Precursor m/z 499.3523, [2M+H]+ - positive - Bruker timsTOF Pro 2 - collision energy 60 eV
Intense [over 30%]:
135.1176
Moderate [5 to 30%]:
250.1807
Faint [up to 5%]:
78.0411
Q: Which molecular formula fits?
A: C15H23NO2
Q: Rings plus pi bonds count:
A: 5
Q: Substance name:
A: N-(adamantan-1-yl)oxolane-2-carboxamide
Q: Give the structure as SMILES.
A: O=C(NC12CC3CC(CC(C3)C1)C2)C1CCCO1
